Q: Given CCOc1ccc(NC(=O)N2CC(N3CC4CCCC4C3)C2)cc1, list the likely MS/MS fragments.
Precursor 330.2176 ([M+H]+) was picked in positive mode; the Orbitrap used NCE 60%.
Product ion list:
56.0492 ... 21 | 58.0649 ... 9 | 67.0539 ... 11 | 81.0696 ... 15 | 95.0853 ... 21 | 124.1119 ... 63 | 138.1276 ... 12 | 150.1277 ... 100
